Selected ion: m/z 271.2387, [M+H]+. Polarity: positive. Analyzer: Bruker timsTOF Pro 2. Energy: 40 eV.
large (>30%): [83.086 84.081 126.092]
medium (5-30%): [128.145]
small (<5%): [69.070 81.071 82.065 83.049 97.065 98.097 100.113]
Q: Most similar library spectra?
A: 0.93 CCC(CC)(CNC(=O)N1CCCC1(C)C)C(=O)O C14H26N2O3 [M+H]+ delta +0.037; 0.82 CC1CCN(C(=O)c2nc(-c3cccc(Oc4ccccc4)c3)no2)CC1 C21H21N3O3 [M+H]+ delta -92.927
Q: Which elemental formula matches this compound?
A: C15H30N2O2
Q: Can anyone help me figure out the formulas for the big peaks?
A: 128.145 C8H18N+; 126.092 C7H12NO+; 98.097 C6H12N+; 84.081 C5H10N+; 83.086 C6H11+; 69.070 C5H9+
Q: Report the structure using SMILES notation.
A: CC(C)CC(CCO)CNC(=O)N1CCCC1(C)C
